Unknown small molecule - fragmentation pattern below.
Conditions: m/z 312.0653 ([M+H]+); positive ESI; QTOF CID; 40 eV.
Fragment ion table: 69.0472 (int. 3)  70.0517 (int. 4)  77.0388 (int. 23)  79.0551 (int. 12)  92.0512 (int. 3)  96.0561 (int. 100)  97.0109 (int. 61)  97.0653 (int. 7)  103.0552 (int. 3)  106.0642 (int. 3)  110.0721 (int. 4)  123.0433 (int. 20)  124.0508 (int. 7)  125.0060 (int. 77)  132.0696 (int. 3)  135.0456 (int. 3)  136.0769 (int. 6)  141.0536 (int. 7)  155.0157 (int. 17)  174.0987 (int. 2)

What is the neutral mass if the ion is [M+H]+? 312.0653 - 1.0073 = 311.0580 Da.
Formula: C12H13N3O5S, +1.4 ppm, RDBE 8 (one of 68 candidates at 10 ppm).
Key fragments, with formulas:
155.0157 C7H7O2S+, loss of C5H7N3O3
125.0060 C6H5OS+, loss of C6H9N3O4
97.0109 C5H5S+, loss of C7H9N3O5
96.0561 C4H6N3+, loss of C8H8O5S
77.0388 C6H5+, loss of C6H9N3O5S; phenyl
Structure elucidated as O=S(=O)(Nc1cnn(C)c1C(=O)O)c1ccccc1OC; its formula is C12H13N3O5S.
